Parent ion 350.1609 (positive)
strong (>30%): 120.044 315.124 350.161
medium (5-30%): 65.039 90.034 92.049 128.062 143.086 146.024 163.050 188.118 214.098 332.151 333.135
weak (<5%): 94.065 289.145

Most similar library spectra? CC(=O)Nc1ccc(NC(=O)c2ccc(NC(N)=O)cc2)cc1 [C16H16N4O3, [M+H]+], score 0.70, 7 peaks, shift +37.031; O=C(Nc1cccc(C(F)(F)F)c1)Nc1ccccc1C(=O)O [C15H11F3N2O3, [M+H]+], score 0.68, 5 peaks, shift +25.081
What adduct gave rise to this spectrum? [M+H]+
Possible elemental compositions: C19H19N5O2 (-0.7 ppm), C10H21FN9O2P (-1.0 ppm), C16H23ClF3N3 (+1.0 ppm), C9H25F2N7OS2 (+1.8 ppm); 26 CHNOPSFCl formulas within 5 ppm
Formula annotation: C19H19N5O2
Determine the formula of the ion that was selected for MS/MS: C19H20N5O2+
Annotate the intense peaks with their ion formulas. 332.151 C19H18N5O+, 315.124 C19H15N4O+, 146.024 C8H4NO2+, 120.044 C7H6NO+, 92.049 C6H6N+
Substructures: amide; urea; benzene ring; pyrazole
Resolved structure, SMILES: Cc1cc(C)cc(-c2cc(NC(=O)c3ccc(NC(N)=O)cc3)n[nH]2)c1
Known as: 4-(carbamoylamino)-N-[3-(3,5-dimethylphenyl)-1H-pyrazol-5-yl]benzamide
Instrument: Orbitrap ID-X, MSn scans merged into one pseudo-MS2
Collision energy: stepped or merged NCE 15/20/30/40/60
